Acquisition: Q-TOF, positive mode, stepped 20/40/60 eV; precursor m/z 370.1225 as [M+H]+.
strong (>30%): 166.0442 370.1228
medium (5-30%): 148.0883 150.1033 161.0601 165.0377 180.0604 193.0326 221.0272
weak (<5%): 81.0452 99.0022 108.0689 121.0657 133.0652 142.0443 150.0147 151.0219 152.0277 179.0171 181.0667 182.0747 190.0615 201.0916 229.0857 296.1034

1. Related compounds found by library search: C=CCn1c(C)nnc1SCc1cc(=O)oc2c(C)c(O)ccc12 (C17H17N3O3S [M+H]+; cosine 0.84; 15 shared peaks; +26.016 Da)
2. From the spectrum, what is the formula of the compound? C19H19N3O3S
3. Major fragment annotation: 180.0604 C8H10N3S+, 166.0442 C7H8N3S+, 161.0601 C10H9O2+
4. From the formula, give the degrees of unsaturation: 12
5. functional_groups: phenol; thioether; benzene ring
6. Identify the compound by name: 4-{[(4,5-dicyclopropyl-4H-1,2,4-triazol-3-yl)sulfanyl]methyl}-7-hydroxy-8-methyl-2H-chromen-2-one
7. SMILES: Cc1c(O)ccc2c(CSc3nnc(C4CC4)n3C3CC3)cc(=O)oc12
